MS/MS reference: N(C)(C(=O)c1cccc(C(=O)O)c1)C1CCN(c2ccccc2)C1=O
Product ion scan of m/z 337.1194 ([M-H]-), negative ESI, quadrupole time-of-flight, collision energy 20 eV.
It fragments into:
337.1184	100	C19H17N2O4-
293.1290	10	C18H17N2O2-
278.1055	2	C17H14N2O2-
275.1189	9	C18H15N2O-
236.0712	25
174.0561	6	C10H8NO2-
173.0514	3
160.0770	10	C10H10NO-
134.0609	20	C8H8NO-
132.0822	3	C9H10N-
118.0672	3	C8H8N-
92.0502	3	C6H6N-
CCS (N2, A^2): 192.1
